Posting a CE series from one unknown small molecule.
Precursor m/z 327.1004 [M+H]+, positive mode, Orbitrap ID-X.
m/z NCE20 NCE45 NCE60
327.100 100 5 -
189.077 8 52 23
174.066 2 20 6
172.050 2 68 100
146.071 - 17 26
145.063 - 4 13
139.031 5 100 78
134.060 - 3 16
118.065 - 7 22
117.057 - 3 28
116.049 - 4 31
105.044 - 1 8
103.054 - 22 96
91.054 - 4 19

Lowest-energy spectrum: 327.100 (C17H16ClN4O+) on top. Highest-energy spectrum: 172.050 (C9H6N3O+) on top.
Interpreted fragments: 189.077 C9H9N4O+, 174.066 C9H8N3O+, 172.050 C9H6N3O+, 146.071 C8H8N3+, 145.063 C8H7N3+, 139.031 C8H8Cl+, 134.060 C8H8NO+, 118.065 C8H8N+. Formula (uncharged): C17H15ClN4O. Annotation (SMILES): c1cc(Cl)ccc1C(C)NC(=O)c1cn[nH]c1-c1cccnc1.
